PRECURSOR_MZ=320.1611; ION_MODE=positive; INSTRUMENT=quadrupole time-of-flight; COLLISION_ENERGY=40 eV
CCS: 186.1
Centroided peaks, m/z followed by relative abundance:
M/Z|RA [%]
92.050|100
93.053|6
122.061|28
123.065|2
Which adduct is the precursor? [M+H]+
Which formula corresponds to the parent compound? C16H21N3O4
Structure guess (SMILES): COc1cccnc1CNC(=O)c1cc(COC(C)(C)C)on1
Which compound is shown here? 5-[(tert-butoxy)methyl]-N-[(3-methoxypyridin-2-yl)methyl]-1,2-oxazole-3-carboxamide
